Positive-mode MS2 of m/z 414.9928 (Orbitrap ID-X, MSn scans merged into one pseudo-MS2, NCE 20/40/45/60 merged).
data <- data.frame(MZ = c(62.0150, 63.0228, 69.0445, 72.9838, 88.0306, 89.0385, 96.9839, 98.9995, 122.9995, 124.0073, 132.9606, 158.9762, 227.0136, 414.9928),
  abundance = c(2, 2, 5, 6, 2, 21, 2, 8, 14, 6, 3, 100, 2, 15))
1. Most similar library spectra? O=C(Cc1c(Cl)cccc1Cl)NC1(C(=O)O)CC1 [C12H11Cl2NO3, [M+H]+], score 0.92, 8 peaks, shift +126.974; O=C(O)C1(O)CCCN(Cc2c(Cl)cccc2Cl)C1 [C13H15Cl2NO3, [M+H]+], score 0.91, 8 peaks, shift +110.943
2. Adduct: [M+H]+
3. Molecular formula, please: C18H14Cl4N2O
4. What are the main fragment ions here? 158.9762 C7H5Cl2+, 122.9995 C7H4Cl+, 89.0385 C7H5+
5. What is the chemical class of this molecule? Benzylethers
6. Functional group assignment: benzene ring, imidazole, aryl chloride
7. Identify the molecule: Miconazole
8. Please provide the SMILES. Clc1ccc(COC(Cn2ccnc2)c2ccc(Cl)cc2Cl)c(Cl)c1
